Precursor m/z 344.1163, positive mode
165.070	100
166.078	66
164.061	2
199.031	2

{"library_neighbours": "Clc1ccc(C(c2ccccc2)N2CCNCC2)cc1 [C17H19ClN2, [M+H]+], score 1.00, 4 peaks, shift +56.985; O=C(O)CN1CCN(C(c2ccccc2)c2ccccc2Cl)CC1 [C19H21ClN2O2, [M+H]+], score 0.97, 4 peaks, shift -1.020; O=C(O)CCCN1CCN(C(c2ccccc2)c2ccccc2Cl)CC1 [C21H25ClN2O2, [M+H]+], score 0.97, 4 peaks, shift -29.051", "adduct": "[M+H]+", "formula": "C18H18ClN3O2", "fragments": "166.078 C13H10+, 165.070 C13H9+", "name": "1-(2-{[(3-chlorophenyl)(phenyl)methyl]amino}acetyl)imidazolidin-2-one", "smiles": "c1ccc(Cl)cc1C(NCC(=O)N1CCNC1=O)c1ccccc1", "instrument": "Bruker timsTOF Pro 2", "collision_energy": "60 eV", "ccs": "182.3"}
